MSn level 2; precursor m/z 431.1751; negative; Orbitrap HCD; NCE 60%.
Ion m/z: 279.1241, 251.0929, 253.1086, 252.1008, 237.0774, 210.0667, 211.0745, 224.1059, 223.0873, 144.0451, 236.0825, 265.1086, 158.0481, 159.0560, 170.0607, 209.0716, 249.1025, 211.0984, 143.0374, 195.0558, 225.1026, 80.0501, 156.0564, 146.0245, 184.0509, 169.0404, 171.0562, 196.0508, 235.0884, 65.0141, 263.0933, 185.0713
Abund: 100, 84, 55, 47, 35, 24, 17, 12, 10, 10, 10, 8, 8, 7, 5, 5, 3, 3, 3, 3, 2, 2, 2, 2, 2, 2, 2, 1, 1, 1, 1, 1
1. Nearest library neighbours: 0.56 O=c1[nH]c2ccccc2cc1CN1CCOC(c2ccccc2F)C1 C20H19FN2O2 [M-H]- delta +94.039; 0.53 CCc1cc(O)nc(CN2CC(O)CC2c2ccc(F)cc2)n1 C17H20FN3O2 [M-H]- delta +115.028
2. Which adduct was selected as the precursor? [M-H]-
3. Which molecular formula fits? C21H28N4O4S
4. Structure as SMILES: COCCOc1cc2nccc(Nc3n[nH]c(C)c3C)c2cc1S(=O)(=O)C(C)(C)C
5. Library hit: RIP2 kinase inhibitor 2
